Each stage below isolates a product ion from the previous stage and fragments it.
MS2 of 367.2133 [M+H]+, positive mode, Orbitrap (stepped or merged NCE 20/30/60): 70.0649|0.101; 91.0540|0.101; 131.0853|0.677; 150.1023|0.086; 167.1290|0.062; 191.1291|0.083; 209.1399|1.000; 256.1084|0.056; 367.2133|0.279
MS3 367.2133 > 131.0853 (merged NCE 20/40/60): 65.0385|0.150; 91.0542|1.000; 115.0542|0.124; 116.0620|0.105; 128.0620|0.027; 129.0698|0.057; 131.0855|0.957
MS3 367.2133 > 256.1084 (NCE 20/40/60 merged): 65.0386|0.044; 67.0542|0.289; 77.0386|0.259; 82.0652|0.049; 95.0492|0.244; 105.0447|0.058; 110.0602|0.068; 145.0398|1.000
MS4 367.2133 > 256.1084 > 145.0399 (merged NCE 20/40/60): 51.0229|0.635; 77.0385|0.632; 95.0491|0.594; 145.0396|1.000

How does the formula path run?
C21H27N4O2+ -(C11H16N4O2)-> C10H11+
C21H27N4O2+ -(C7H13N)-> C14H14N3O2+ -(C6H9NO)-> C8H5N2O+
Molecular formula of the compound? C21H26N4O2
Q: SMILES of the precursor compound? O=C(C)Nc1cn[nH]c1C1CCCN(C(=O)C2CCCc3ccccc32)C1
Name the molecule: N-{3-[1-(1,2,3,4-tetrahydronaphthalene-1-carbonyl)piperidin-3-yl]-1H-pyrazol-4-yl}acetamide
